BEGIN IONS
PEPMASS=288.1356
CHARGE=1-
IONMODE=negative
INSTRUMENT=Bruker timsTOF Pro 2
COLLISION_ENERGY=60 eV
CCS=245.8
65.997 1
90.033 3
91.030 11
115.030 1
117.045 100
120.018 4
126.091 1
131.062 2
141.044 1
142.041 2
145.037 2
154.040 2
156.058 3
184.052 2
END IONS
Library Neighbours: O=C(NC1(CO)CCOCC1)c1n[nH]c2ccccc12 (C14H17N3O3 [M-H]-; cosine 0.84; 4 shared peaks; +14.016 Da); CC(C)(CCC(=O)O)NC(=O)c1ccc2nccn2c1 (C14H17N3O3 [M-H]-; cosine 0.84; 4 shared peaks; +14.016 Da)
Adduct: [M-H]-
Formula: C15H19N3O3
Fragments: 117.045 C7H5N2-
Smiles: N(CC(=O)O)(CC(C)(C)C)C(=O)c1cn2ccccc2n1
